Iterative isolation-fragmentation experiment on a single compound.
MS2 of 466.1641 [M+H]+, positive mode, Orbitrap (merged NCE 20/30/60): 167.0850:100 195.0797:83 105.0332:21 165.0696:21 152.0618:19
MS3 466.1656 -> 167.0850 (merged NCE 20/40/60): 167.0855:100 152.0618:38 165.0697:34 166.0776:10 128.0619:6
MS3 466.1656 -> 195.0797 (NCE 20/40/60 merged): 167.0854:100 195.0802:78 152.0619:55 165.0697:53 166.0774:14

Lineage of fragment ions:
C29H24NO5+ -(C16H13NO5)-> C13H11+
C29H24NO5+ -(C15H13NO4)-> C14H11O+
Top-ranked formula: C29H23NO5. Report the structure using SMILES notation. O=C(OC(C(=O)c1ccccc1)c1ccccc1)c1cccc(N2C(=O)C3CC=CCC3C2=O)c1. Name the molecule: 2-oxo-1,2-diphenylethyl 3-(1,3-dioxo-1,3,3a,4,7,7a-hexahydro-2H-isoindol-2-yl)benzoate.
